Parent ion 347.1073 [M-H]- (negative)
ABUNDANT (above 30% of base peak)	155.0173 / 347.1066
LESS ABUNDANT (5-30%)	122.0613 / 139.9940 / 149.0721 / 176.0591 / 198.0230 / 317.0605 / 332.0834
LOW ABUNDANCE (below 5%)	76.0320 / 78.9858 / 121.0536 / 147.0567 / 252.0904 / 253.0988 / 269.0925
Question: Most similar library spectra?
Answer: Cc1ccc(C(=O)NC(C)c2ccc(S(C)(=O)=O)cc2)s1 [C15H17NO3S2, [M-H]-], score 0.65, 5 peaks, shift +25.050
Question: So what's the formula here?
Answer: C17H20N2O4S
Question: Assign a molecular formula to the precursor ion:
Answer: C17H19N2O4S-
Question: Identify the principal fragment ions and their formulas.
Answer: 332.0834 C16H16N2O4S-; 317.0605 C15H13N2O4S-; 198.0230 C8H8NO3S-; 176.0591 C9H8N2O2-; 155.0173 C7H7O2S-; 149.0721 C8H9N2O-; 139.9940 C6H4O2S-; 122.0613 C7H8NO-
Question: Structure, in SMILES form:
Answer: C(=O)(NCc1ncc(C)c(OC)c1C)c1ccc(S(C)(=O)=O)cc1
Question: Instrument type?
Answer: Bruker timsTOF Pro 2
Question: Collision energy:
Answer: 20/40/60 eV combined
Question: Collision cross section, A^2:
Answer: 191.2
